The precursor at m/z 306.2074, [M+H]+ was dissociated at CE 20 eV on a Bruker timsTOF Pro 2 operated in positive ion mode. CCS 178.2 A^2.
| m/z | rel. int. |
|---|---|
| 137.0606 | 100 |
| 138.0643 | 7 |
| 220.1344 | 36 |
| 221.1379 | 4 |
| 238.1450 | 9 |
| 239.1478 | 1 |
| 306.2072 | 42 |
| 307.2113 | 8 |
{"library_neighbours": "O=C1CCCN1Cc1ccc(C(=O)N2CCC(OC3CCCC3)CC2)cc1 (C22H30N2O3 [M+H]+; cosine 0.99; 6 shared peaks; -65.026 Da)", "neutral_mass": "305.1991", "formula": "C18H27NO3", "fragments": "238.1450 C13H20NO3+; 220.1344 C13H18NO2+; 137.0606 C8H9O2+", "groups": "amide, piperidine, furan", "smiles": "CCCc1occc1C(=O)N1CCC(OC2CCCC2)CC1", "name": "4-(cyclopentyloxy)-1-(2-propylfuran-3-carbonyl)piperidine"}
